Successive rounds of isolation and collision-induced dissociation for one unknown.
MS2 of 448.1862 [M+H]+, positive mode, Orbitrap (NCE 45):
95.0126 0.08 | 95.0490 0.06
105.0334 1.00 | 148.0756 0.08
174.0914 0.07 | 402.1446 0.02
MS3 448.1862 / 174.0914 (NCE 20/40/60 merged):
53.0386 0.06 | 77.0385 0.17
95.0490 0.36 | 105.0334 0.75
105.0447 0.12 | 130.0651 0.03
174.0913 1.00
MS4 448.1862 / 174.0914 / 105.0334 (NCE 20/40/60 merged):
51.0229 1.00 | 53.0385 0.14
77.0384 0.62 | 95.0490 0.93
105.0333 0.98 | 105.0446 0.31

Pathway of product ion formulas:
C25H26N3O5+, minus C14H14N2O4 gives C11H12NO+, minus C4H7N gives C7H5O+
FORMULA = C25H25N3O5
SMILES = O=C(c1ccccc1)N1CCN(c2ccc(C(=O)OCC)cc2NC(=O)c2ccco2)CC1
